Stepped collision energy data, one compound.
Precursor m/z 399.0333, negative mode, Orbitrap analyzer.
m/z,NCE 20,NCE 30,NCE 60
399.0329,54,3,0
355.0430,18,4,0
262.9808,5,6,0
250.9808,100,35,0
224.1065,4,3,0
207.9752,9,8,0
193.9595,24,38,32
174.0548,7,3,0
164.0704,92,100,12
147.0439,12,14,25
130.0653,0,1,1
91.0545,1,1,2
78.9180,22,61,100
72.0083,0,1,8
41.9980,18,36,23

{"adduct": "[M-H]-", "formula": "C19H17BrN2O3", "smiles": "O=C(Cn1ccc2c(Br)cccc21)NC(Cc1ccccc1)C(=O)O"}
